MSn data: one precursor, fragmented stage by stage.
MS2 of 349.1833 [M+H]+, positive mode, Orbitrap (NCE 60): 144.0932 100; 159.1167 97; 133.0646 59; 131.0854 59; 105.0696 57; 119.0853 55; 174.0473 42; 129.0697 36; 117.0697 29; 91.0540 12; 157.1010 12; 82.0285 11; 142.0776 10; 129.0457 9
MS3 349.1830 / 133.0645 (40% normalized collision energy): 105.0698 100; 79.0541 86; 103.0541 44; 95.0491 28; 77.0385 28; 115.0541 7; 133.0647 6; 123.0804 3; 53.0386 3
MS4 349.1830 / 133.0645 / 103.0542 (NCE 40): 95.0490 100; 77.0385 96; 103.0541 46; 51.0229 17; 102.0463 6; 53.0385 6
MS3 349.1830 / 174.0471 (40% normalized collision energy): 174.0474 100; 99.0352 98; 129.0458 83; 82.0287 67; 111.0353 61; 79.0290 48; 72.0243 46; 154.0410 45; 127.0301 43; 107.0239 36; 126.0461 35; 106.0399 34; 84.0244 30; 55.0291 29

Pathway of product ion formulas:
C18H23F2N4O+, minus C12H17N gives C6H6F2N3O+
1. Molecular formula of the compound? C18H22F2N4O
2. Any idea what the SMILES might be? Cc1cc(C)cc(C2CCN(C(=O)Nc3cnn(CC(F)F)c3)C2)c1
